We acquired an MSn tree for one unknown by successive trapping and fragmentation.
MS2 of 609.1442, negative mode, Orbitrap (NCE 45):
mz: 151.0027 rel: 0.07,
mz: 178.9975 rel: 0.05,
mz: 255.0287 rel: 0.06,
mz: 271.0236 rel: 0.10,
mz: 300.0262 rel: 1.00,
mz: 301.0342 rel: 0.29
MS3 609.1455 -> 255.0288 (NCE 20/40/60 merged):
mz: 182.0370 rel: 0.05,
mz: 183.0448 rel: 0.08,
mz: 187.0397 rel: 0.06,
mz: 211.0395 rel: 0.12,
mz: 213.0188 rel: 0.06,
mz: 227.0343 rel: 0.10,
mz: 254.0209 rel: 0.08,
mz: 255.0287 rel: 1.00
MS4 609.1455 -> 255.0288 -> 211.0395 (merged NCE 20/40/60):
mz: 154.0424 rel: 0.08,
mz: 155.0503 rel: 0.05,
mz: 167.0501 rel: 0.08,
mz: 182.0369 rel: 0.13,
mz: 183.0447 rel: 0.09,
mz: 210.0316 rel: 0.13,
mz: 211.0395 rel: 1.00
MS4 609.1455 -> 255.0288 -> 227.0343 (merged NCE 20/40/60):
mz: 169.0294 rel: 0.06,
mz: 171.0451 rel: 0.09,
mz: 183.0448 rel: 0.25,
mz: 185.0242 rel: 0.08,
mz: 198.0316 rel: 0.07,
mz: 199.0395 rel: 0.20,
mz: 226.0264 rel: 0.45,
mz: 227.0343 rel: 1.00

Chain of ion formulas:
C27H29O16- -(C13H22O11)-> C14H7O5- -(CO2)-> C13H7O3-
C27H29O16- -(C13H22O11)-> C14H7O5- -(CO)-> C13H7O4-
1. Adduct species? [M-H]-
2. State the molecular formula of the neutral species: C27H30O16
3. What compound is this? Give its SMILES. CC1OC(OCC2OC(Oc3c(-c4ccc(O)c(O)c4)oc4cc(O)cc(O)c4c3=O)C(O)C(O)C2O)C(O)C(O)C1O
4. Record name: RUTIN
